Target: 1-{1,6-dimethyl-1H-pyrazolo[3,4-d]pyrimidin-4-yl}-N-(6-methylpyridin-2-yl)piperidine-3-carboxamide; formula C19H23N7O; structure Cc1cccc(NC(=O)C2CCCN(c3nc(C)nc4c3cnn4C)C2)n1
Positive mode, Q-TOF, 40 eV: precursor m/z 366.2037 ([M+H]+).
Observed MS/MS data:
moderate, 5 to 30%: [240.1236 / 94.0660 [C6H8N+] / 175.0868 / 230.1406 / 109.0766 [C6H9N2+] / 203.1180 / 147.0660 / 121.0779 [C7H9N2+] / 185.1105 [C12H13N2+] / 202.1090]
major, over 30%: [258.1353 / 165.0768]
Collision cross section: 191.6
